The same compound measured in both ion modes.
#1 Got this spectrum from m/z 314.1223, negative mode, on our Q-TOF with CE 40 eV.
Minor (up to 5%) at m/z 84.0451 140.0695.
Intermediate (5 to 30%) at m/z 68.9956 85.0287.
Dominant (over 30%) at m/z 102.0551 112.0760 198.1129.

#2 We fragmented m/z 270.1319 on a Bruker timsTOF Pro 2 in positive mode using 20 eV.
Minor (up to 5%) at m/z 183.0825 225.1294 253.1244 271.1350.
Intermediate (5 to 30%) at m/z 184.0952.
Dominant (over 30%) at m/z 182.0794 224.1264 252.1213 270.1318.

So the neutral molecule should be 269.1241 from 314.1223 as [M+HCOO]-, 269.1246 from 270.1319 as [M+H]+.
Assigned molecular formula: C11H18F3NO3
Note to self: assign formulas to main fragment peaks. from the [M+H]+ precursor, 252.1213 C11H17F3NO2+, 224.1264 C10H17F3NO+, 184.0952 C7H13F3NO+, 182.0794 C7H11F3NO+
Which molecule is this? 2-hydroxy-1-[4-hydroxy-4-(trifluoromethyl)azepan-1-yl]-2-methylpropan-1-one
Best-matching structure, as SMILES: CC(C)(O)C(=O)N1CCCC(O)(C(F)(F)F)CC1
